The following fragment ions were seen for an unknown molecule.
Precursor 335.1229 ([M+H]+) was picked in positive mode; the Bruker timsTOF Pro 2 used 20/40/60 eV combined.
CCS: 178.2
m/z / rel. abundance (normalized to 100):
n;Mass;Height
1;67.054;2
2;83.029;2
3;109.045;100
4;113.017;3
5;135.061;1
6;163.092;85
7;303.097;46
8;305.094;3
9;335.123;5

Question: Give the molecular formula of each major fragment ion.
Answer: 303.097 C16H16FN2OS+, 163.092 C11H12F+, 109.045 C7H6F+
Question: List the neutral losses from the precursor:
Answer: CH4O (methanol) to 303.097
Question: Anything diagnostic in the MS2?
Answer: 109.045 = fluorobenzyl
Question: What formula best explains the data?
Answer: C17H19FN2O2S
Question: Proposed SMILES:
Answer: c1cc(C2(C(=O)Nc3nc(COC)cs3)CCCC2)ccc1F
